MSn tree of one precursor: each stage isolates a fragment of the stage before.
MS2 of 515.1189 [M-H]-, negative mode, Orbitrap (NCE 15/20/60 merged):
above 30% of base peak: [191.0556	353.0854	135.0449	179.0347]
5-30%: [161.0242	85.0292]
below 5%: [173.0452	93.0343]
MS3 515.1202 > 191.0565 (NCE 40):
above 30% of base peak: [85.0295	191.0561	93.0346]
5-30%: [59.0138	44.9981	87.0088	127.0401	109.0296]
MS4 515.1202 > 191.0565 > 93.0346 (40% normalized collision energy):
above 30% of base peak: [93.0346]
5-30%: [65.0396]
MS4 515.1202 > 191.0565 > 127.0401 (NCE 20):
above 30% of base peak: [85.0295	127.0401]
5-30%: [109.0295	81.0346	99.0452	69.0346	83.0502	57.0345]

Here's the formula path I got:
C25H23O12- -(C18H12O6)-> C7H11O6- -(CH6O5)-> C6H5O-
C25H23O12- -(C18H12O6)-> C7H11O6- -(CH4O3)-> C6H7O3-
Q: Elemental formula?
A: C25H24O12
Q: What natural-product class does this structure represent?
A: Shikimates and Phenylpropanoids > Phenylpropanoids (C6-C3)
Q: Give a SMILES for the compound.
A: O=C(C=Cc1ccc(O)c(O)c1)OC1CC(O)(C(=O)O)CC(OC(=O)C=Cc2ccc(O)c(O)c2)C1O
Q: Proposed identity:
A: Dicaffeoylquinic acid
